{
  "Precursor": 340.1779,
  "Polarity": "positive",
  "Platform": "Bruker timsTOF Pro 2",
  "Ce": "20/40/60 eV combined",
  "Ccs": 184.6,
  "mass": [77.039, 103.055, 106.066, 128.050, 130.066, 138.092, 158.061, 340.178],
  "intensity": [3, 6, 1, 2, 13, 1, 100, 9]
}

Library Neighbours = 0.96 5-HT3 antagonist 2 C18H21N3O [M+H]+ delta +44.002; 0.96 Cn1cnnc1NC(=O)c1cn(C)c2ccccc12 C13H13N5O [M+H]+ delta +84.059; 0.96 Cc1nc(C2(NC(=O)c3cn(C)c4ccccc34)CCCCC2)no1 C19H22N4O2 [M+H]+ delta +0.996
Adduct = [M+H]+
Candidate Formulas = C15H22FN5O3 (-0.1 ppm), C12H27Cl2N7 (+0.4 ppm), C18H21N5O2 (+3.2 ppm), C18H29NOS2 (+4.6 ppm); 31 CHNOPSFCl formulas within 10 ppm
Formula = C18H21N5O2
Diagnostic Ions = 130.066 = indolylmethyl (quinolinium); 77.039 = phenyl
Smiles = COCCn1nnc2c1CCN(C(=O)c1cn(C)c3ccccc13)C2
